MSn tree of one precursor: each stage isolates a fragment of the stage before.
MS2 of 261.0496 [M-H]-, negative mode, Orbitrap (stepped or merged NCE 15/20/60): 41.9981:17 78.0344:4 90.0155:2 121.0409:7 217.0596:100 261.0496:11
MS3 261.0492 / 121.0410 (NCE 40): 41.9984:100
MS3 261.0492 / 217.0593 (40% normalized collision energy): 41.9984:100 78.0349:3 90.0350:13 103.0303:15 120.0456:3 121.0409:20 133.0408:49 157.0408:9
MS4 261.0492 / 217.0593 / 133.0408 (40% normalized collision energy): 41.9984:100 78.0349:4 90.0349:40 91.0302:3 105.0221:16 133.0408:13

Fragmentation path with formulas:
C10H8F3N2O3-, minus C4H3F3O2 gives C6H5N2O-
C10H8F3N2O3-, minus CO2 gives C9H8F3N2O-, minus C2H3F3 gives C7H5N2O-
formula	C10H9F3N2O3
smiles	O=C(O)c1cccc(C(=O)NCCC(F)(F)F)n1
